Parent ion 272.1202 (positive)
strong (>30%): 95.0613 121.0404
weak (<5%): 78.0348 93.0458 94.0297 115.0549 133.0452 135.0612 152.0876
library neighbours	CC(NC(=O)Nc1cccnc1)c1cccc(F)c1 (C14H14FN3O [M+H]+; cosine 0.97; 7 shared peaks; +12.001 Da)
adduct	[M+H]+
neutral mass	271.1121
formula	C15H14FN3O
smiles	O=C(Nc1cccnc1)NC1(c2ccccc2F)CC1
name	3-[1-(2-fluorophenyl)cyclopropyl]-1-(pyridin-3-yl)urea
instrument	Bruker timsTOF Pro 2
collision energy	40 eV
ccs	163.7
